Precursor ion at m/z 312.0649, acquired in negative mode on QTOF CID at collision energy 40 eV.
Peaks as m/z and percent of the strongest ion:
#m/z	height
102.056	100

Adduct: [M-H]-
Candidate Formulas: C15H11F4NO2 (-1.3 ppm), C14H16ClNO5 (+1.5 ppm), C12H12FN3O6 (+3.7 ppm), C8H17ClN5O4P (+4.8 ppm); 60 CHNOPSFCl formulas within 10 ppm
Formula: C14H16ClNO5
Fragments: 102.056 C4H8NO2-
Groups: carboxylic acid; amide; benzene ring; aryl chloride
Smiles: CC(C)(NC(=O)Cc1cc(Cl)c2c(c1)OCCO2)C(=O)O
